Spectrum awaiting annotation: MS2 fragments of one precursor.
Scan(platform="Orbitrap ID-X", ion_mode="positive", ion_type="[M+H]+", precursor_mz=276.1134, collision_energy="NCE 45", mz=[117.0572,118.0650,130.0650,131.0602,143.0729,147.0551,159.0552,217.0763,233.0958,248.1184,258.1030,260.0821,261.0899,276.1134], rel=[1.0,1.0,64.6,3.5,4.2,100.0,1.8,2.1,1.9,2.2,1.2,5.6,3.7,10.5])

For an [M+H]+ ion, the uncharged species has mass 276.1134 - 1.0073 = 275.1061 Da.
Candidates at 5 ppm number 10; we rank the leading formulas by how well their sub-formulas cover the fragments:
C17H13N3O +1.0 ppm, 100%
C7H11F2N9O +2.4 ppm, 100%
C14H14FN3O2 -3.2 ppm, 92%
C9H14F5N3O +1.5 ppm, 9%
Tie-break: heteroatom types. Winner C17H13N3O (+1.0 ppm, RDBE 13); runner-up C7H11F2N9O needs more element kinds.
Fragment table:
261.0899 C16H11N3O+, loss of a methyl radical (CH3)
260.0821 C16H10N3O+, loss of CH4
147.0551 C8H7N2O+, loss of C9H7N
143.0729 C10H9N+, loss of C7H5N2O
130.0650 C9H8N+, loss of C8H6N2O; indolylmethyl (quinolinium)
These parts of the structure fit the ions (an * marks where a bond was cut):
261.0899 *n1cc(C=C2C(=O)Nc3cccnc32)c2ccccc21
260.0821 *n1cc(C=C2C(=O)Nc3cccnc32)c2ccccc21
147.0551 *C=C1C(=O)Nc2cccnc21
130.0650 *c1cn(C)c2ccccc12
The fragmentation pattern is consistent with Cn1cc(C=C2C(=O)Nc3cccnc32)c2ccccc21, formula C17H13N3O.
Stereochemistry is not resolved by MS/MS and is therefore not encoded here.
